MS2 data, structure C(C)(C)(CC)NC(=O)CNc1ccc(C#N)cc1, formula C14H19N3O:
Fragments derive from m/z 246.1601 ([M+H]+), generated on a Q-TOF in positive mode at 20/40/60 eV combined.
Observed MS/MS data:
medium [5 to 30%] at m/z 77.039 [C6H5+] 103.043 [C7H5N+] 246.159 [C14H20N3O+].
strong [over 30%] at m/z 131.061 [C8H7N2+].
